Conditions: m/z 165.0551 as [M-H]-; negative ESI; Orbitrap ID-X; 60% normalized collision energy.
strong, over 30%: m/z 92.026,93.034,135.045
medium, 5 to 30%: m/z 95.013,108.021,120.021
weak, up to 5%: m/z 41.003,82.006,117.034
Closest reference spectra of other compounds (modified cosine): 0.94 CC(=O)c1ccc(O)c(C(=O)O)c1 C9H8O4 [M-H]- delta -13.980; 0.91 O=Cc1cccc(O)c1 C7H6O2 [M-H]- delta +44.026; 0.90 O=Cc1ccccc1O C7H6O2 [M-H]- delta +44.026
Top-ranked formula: C9H10O3
Which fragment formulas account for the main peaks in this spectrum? 135.045 C8H7O2-, 93.034 C6H5O-, 92.026 C6H4O-
Please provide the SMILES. O=C(CCO)c1ccc(O)cc1
Compound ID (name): 3,4'-Dihydroxypropiophenone
